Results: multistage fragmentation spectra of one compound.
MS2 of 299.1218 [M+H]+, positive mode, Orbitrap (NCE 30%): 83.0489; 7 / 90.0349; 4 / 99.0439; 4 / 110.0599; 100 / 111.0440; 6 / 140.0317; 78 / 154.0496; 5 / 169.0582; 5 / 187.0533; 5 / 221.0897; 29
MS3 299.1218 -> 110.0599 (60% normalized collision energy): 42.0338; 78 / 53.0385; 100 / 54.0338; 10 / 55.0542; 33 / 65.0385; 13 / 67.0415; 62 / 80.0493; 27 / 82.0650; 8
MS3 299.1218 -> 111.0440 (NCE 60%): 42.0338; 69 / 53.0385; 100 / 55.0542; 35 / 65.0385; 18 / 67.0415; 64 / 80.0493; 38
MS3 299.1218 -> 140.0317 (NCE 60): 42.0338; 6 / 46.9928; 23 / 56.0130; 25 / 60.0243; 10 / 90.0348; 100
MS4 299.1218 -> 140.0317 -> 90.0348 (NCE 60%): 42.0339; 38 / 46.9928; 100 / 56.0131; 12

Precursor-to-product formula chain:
C11H18F3N2O4+ -(C5H10F3NO3)-> C6H8NO+
C11H18F3N2O4+ -(C5H11F3N2O2)-> C6H7O2+
C11H18F3N2O4+ -(C7H13NO3)-> C4H5F3NO+ -(CF2)-> C3H5FNO+
From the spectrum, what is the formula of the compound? C11H17F3N2O4. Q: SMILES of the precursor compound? COC1(C(=O)O)CCN(C(=O)N(C)CC(F)(F)F)CC1.
